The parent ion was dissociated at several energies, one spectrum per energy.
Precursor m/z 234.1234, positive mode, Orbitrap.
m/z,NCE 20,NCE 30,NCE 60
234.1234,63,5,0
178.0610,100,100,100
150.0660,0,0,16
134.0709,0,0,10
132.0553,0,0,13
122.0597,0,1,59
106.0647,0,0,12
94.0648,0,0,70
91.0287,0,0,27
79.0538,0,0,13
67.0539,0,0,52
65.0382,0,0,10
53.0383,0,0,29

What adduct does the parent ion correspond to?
[M+H]+
What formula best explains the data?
C12H15N3O2
In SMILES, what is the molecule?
CCC(C)n1ncc2c(C(=O)O)cc(C)nc21
